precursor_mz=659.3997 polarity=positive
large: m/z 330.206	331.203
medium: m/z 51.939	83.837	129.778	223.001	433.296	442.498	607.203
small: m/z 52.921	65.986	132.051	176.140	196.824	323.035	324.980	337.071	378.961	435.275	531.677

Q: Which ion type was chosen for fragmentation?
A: [2M+H]+
Q: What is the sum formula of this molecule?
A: C16H23N7O
Q: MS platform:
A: Bruker timsTOF Pro 2
Q: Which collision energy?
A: 20 eV
Q: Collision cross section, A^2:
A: 246.2
